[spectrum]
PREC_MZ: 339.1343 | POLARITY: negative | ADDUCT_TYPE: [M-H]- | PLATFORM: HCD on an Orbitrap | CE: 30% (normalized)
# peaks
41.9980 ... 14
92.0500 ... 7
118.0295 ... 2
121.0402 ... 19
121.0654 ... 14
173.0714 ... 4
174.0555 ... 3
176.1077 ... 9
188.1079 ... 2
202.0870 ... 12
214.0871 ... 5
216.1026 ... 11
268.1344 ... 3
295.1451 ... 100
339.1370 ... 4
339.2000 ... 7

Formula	C19H20N2O4
Smiles	COc1cccc(CC2CCCN2C(=O)c2cncc(C(=O)O)c2)c1
